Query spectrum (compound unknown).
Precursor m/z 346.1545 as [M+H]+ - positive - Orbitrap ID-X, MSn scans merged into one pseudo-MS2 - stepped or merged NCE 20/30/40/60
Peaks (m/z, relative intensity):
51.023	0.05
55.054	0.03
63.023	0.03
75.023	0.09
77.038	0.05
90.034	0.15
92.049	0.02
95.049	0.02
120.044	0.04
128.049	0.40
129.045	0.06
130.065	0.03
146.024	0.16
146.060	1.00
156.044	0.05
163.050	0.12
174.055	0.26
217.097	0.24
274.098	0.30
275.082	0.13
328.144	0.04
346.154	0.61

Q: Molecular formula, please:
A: C21H19N3O2
Q: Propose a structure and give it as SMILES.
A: CCC1COC(c2ccccc2NC(=O)c2ccc3ccccc3n2)=N1
